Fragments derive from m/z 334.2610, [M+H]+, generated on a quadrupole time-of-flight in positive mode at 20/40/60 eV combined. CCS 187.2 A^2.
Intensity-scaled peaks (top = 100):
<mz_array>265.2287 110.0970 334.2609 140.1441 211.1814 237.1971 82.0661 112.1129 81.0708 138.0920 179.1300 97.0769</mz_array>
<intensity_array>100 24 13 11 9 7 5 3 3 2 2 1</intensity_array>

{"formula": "C18H31N5O", "smiles": "CN(CC1CCCCC1)C(=O)CN1CCCC(n2ccnn2)CC1"}
